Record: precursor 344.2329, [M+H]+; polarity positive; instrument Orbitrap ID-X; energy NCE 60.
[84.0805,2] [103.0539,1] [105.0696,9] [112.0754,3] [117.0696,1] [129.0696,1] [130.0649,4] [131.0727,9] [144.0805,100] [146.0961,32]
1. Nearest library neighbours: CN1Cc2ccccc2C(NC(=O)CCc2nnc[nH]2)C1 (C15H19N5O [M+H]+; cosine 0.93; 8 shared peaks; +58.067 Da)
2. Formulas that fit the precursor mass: C10H27F2N9O2 (+0.1 ppm), C20H29N3O2 (-1.0 ppm), C11H31FN7O2P (-1.4 ppm), C15H30ClN7 (+1.5 ppm); 11 CHNOPSFCl formulas within 5 ppm
3. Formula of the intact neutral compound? C20H29N3O2
4. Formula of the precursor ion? C20H30N3O2+
5. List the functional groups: amide; tertiary amine; benzene ring; piperidine
6. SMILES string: CC(C)C(=O)N1CCC(C(=O)NC2CN(C)Cc3ccccc32)CC1
